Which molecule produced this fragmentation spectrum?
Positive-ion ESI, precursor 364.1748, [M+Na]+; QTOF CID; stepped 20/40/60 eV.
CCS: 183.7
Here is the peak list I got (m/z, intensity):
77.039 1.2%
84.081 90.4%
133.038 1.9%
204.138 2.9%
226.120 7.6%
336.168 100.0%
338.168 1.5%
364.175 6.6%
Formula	C18H23N5O2
Smiles	C#CCCC1(CCC(=O)N2CCCCC2c2noc(C3CC3)n2)N=N1
Name	3-[3-(but-3-yn-1-yl)-3H-diazirin-3-yl]-1-[2-(5-cyclopropyl-1,2,4-oxadiazol-3-yl)piperidin-1-yl]propan-1-one
